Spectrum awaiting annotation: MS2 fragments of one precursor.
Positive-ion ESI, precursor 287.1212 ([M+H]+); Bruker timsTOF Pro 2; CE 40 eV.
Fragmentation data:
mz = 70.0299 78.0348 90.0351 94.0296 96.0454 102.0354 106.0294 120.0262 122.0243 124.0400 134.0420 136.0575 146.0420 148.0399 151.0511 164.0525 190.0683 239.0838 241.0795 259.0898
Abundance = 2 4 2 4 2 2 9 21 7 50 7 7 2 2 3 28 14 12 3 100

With [M+H]+ as the ion type, we get M = 287.1212 - 1.0073 = 286.1139.
Mass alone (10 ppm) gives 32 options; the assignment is C13H16F2N2O3, error +3.6 ppm, RDBE 6.
Assign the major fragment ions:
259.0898 C11H13F2N2O3+, loss of ethylene (C2H4)
241.0795 C11H11F2N2O2+, loss of ethanol (C2H6O)
239.0838 C11H12FN2O3+, loss of C2H5F
164.0525 C6H8F2NO2+, loss of C7H9NO
136.0575 C5H8F2NO+, loss of C8H9NO2
134.0420 C5H6F2NO+, loss of C8H11NO2
120.0262 C4H4F2NO+, loss of C9H13NO2
Result: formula C13H16F2N2O3, SMILES CCOc1ccc(C(=O)N2CCOCC(F)(F)C2)cn1
